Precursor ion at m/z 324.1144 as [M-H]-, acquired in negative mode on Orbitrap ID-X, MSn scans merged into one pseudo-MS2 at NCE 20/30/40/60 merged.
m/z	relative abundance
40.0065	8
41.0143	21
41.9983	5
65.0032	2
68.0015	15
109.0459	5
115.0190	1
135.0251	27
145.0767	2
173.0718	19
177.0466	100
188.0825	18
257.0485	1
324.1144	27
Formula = C18H16FN3O2
Smiles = Cc1ccc(C)c(-c2nnc(NC(=O)Cc3ccc(F)cc3)o2)c1
